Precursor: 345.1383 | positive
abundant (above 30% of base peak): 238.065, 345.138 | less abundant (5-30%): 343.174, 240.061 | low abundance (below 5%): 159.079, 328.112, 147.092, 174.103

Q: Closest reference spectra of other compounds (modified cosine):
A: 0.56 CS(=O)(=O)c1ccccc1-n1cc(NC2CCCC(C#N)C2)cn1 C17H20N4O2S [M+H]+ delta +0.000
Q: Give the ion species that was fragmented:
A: [M+H]+
Q: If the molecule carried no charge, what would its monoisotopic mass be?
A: 344.1307
Q: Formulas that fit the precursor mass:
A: C17H20N4O2S (+0.9 ppm), C16H24O6S (+4.8 ppm), C9H25ClN8S2 (-6.4 ppm); 72 CHNOPSFCl formulas within 10 ppm
Q: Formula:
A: C17H20N4O2S
Q: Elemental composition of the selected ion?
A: C17H21N4O2S+
Q: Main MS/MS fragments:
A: 238.065 C10H12N3O2S+
Q: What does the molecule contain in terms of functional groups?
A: sulfone; nitrile; benzene ring; pyrazole
Q: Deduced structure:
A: CS(=O)(=O)c1ccccc1-n1cc(NC2CCC(C#N)CC2)cn1
Q: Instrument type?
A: Bruker timsTOF Pro 2
Q: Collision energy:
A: 20 eV
Q: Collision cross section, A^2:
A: 184.7
